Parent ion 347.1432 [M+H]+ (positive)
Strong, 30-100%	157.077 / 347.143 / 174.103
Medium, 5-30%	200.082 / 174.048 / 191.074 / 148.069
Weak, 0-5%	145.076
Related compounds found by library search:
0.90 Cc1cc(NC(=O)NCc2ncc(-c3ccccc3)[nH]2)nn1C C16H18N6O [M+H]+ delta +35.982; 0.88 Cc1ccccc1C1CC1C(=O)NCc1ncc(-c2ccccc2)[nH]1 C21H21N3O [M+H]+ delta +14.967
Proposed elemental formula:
C16H16F2N6O
The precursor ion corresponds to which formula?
C16H17F2N6O+
Fragment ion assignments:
200.082 C11H10N3O+; 191.074 C6H9F2N4O+; 174.048 C6H6F2N3O+
What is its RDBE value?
11
Write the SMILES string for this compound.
O=C(NCc1ncc(-c2ccccc2)[nH]1)Nc1ccn(CC(F)F)n1
Instrument:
Bruker timsTOF Pro 2
Energy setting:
20 eV
Collision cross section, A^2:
185.8
